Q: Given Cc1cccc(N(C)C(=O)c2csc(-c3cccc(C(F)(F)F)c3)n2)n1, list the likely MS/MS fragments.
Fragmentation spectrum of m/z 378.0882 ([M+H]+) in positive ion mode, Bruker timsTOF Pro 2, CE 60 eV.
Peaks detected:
big peaks (> 30 %) | 184.0378; 228.0097; 256.0049
mid-size peaks (5–30 %) | 84.9753; 98.0069; 145.0272; 159.0143; 188.9988; 196.0376; 200.9991; 208.0037; 269.0365
small peaks (≤ 5 %) | 123.0923; 157.0266; 254.0127; 274.0152
